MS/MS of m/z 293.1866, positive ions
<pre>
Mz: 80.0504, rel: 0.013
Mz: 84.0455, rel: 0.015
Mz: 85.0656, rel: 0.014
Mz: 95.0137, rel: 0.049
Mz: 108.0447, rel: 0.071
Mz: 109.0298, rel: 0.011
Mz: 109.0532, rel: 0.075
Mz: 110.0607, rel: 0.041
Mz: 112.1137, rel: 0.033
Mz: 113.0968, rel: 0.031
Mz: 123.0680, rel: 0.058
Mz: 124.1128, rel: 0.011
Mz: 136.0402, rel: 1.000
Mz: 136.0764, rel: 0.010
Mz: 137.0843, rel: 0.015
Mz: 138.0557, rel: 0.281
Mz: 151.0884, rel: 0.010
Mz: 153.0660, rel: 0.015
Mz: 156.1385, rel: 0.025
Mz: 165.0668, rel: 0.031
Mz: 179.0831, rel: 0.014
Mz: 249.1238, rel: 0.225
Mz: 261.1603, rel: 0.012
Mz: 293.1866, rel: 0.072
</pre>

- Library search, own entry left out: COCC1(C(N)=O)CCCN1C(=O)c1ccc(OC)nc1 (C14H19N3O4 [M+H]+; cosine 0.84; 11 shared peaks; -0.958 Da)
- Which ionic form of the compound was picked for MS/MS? [M+H]+
- Determine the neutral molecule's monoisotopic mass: 292.1787
- Formulas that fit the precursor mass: C13H25FN2O4 (-1.8 ppm), C16H24N2O3 (+2.2 ppm), C14H26F2N2S (+2.9 ppm), C15H29ClO3 (-4.1 ppm), C11H25ClN6O (+5.1 ppm); 13 CHNOPSFCl formulas within 10 ppm
- What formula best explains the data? C16H24N2O3
- Annotated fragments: 249.1238 C13H17N2O3+; 138.0557 C7H8NO2+; 136.0402 C7H6NO2+; 123.0680 C7H9NO+; 112.1137 C7H14N+; 110.0607 C6H8NO+; 109.0532 C6H7NO+; 108.0447 C6H6NO+
- Functional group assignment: amide, methoxy, pyridine, pyrrolidine
- Give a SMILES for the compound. CCCC1(COC)CCCN1C(=O)c1ccc(=O)n(C)c1
- Instrument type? Bruker timsTOF Pro 2
- Collision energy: 40 eV
- Collision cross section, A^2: 175.1
